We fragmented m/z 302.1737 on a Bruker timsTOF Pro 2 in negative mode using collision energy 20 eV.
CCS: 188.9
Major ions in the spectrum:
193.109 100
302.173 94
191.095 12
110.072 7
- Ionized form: [M-H]-
- What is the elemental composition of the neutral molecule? C14H21N7O
- Propose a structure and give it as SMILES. CCc1nnc2n1CCN(CC(=O)Nc1cc(C)nn1C)C2
